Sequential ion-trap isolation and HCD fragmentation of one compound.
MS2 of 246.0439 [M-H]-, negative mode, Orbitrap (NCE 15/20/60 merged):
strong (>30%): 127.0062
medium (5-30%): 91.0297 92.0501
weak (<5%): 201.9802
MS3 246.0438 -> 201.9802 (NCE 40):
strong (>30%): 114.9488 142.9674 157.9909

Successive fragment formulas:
C12H9ClN3O- -(C3H8)-> C9HClN3O-
Candidate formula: C12H10ClN3O. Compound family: Pyridines and derivatives / Halopyridines. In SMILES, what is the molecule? O=C(Nc1ccccc1)Nc1ccnc(Cl)c1. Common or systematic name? Forchlorfenuron.
